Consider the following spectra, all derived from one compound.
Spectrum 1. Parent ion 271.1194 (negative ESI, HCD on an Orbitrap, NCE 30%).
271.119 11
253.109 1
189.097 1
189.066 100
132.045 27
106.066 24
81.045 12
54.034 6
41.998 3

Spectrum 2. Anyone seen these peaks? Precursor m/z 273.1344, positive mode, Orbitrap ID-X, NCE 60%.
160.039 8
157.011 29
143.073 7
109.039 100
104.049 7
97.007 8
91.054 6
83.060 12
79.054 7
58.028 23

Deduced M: 272.1267 from 271.1194 as [M-H]-; 272.1271 from 273.1344 as [M+H]+.
Give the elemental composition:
C14H16N4O2
Annotated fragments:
from the [M+H]+ precursor, 160.039 C9H6NO2+, 109.039 C5H5N2O+, 97.007 C8H+, 83.060 C4H7N2+, 58.028 C2H4NO+
Suggested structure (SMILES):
CNC(=O)c1ccc(C)c(NC(=O)c2ccnn2C)c1
What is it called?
1-methyl-N-[2-methyl-5-(methylcarbamoyl)phenyl]-1H-pyrazole-5-carboxamide
